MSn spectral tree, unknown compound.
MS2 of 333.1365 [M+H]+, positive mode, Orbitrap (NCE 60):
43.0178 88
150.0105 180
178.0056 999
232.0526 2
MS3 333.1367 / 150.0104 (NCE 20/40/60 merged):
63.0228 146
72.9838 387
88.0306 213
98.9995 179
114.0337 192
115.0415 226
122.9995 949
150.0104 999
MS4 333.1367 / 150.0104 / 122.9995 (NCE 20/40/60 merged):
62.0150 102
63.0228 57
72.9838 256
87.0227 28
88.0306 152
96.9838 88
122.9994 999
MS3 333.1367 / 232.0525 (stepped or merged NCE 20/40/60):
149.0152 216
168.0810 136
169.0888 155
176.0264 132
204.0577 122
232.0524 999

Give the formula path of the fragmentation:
C18H22ClN2O2+, minus C10H17NO2 gives C8H5ClN+, minus CHN gives C7H4Cl+
FORMULA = C18H21ClN2O2
SMILES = Cc1onc(-c2ccccc2Cl)c1C(=O)N1CC(C)CC(C)C1
